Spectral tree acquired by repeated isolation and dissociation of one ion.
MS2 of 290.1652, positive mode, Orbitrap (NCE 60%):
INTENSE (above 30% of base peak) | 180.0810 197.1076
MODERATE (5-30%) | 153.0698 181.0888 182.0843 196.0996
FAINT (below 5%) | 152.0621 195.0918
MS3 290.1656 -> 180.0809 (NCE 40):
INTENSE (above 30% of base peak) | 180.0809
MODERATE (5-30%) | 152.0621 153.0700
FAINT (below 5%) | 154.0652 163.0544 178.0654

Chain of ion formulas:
C19H20N3+ -(C6H10N2)-> C13H10N+
- Ion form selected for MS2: [M+H]+
- From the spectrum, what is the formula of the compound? C19H19N3
- Structure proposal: Nc1ccc(C(c2ccc(N)cc2)c2ccc(N)cc2)cc1
